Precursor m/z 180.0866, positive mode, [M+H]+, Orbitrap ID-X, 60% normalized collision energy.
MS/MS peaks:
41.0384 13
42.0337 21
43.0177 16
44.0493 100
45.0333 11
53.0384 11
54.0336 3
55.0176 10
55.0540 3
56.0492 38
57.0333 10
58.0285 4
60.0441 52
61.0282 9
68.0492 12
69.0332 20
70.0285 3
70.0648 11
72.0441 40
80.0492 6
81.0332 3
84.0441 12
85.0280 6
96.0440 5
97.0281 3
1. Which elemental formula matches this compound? C6H13NO5
2. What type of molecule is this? Organooxygen compounds / Carbohydrates and carbohydrate conjugates
3. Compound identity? (2R,3R,4S,5R)-2-amino-3,4,5,6-tetrahydroxyhexanal
4. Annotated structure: NC(C=O)C(O)C(O)C(O)CO
5. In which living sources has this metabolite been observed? Escherichia coli
